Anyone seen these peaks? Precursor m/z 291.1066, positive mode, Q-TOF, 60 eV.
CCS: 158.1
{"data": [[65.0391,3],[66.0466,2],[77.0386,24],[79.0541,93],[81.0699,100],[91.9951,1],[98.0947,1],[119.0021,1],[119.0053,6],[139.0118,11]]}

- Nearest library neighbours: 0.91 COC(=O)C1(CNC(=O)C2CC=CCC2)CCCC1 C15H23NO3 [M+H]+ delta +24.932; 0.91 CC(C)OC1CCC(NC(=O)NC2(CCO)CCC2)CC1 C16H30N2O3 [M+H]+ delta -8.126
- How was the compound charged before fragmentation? [M+H]+
- Anyone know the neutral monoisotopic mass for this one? 290.0991
- Which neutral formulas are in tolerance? C11H13F3N4O2 (+0.9 ppm), C14H15FN4S (-2.8 ppm), C12H18O8 (-2.9 ppm), C11H19ClN4OS (+8.7 ppm); 36 CHNOPSFCl formulas within 10 ppm
- What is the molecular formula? C11H13F3N4O2
- Major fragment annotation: 139.0118 C3H2F3N2O+; 119.0053 C3HF2N2O+; 81.0699 C6H9+; 79.0541 C6H7+; 77.0386 C6H5+
- Structure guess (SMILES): CC1(NC(=O)NCc2nc(C(F)(F)F)no2)CC=CC1
